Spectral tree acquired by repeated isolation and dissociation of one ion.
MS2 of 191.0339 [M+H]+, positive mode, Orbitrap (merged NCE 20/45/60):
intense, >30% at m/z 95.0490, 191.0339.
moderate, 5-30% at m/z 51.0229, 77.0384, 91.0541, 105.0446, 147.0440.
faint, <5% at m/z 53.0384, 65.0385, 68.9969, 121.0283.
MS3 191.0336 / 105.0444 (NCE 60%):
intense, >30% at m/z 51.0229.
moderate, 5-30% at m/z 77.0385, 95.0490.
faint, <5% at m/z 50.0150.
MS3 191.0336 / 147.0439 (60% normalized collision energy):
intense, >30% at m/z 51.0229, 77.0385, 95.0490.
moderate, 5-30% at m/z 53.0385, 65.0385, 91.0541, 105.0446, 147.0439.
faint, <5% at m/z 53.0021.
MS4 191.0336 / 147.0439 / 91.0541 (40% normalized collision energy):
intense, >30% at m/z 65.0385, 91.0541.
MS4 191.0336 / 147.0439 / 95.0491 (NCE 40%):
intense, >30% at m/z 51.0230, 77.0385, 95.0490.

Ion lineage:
C10H7O4+, minus CO2 gives C9H7O2+, minus C2O2 gives C7H7+
C10H7O4+, minus CO2 gives C9H7O2+, minus C3O gives C6H7O+
- Top-ranked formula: C10H6O4
- Which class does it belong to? Organoheterocyclic compounds > Benzopyrans > 1-benzopyrans
- Write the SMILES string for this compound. O=C(O)c1cc(=O)c2ccccc2o1
- Name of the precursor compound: chromocarb
